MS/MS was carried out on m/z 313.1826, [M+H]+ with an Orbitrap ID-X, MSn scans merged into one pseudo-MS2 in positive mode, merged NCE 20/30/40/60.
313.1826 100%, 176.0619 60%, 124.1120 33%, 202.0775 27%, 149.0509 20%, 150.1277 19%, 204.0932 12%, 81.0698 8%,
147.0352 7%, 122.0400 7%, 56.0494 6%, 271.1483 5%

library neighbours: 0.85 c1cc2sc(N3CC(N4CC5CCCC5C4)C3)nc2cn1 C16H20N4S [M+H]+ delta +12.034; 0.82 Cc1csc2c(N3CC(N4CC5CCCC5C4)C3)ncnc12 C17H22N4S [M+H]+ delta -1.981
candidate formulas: C12H29ClN4OS (+0.8 ppm), C18H21FN4 (+1.0 ppm), C8H19F3N10 (+2.2 ppm), C17H26ClFN2 (-4.9 ppm); 12 CHNOPSFCl formulas within 5 ppm
formula: C18H21FN4
smiles: Fc1ccc2ncnc(N3CC(N4CC5CCCC5C4)C3)c2c1
